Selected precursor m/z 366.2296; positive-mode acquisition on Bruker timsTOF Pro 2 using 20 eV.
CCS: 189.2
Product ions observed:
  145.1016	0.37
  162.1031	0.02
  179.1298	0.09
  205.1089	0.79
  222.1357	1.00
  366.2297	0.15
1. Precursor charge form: [M+H]+
2. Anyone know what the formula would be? C21H27N5O
3. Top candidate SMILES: Cc1ccc2c(c1)C(NC(=O)NC1CCN(c3cccnn3)CC1)CCC2
